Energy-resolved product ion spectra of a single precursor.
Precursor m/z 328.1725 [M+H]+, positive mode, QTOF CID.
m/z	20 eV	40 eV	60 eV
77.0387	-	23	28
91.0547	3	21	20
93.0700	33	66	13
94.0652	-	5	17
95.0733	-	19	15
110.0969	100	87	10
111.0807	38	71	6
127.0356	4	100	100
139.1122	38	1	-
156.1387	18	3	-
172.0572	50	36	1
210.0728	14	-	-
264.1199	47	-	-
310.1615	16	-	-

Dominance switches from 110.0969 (C7H12N+) to 127.0356 (C7H5F2+) across the collision energy range.
Q: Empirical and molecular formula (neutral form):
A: C17H23F2NO3
Q: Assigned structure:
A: CCOC1CC(O)(CNC(=O)Cc2c(F)cccc2F)C1(C)C
